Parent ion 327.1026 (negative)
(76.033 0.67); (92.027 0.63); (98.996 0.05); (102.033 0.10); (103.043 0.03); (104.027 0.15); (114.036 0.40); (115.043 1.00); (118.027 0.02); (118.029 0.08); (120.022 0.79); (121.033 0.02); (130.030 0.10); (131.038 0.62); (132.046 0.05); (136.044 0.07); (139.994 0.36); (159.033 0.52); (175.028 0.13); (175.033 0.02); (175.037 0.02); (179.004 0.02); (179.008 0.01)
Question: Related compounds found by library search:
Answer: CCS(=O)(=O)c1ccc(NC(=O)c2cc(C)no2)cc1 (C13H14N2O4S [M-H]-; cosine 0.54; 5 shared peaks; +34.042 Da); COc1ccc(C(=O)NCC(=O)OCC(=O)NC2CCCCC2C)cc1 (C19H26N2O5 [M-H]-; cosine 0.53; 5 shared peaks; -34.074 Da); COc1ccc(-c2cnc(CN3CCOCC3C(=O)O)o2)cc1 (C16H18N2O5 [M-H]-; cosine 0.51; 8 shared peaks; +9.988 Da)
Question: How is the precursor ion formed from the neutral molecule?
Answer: [M-H]-
Question: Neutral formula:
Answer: C14H20N2O5S
Question: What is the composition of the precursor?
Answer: C14H19N2O5S-
Question: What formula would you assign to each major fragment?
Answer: 139.994 C6H4O2S-, 131.038 C8H5NO-, 115.043 C8H5N-, 114.036 C8H4N-, 76.033 C6H4-
Question: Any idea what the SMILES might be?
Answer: CCN(CC)S(=O)(=O)c1ccc(C(=O)NCC(=O)OC)cc1
Question: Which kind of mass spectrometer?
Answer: Bruker timsTOF Pro 2
Question: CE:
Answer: 60 eV
Question: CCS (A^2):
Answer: 182.6
